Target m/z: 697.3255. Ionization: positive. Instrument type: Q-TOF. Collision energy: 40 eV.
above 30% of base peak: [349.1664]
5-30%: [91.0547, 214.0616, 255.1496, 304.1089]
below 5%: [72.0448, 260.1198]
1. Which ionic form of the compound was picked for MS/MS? [2M+H]+
2. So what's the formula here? C20H20N4O2
3. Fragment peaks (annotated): 349.1664 C20H21N4O2+; 304.1089 C18H14N3O2+; 260.1198 C17H14N3+; 214.0616 C11H8N3O2+; 91.0547 C7H7+
4. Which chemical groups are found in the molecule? amide; benzene ring; pyrazole
5. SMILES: CN(C)C(=O)c1ccc(NC(=O)c2cnn(Cc3ccccc3)c2)cc1
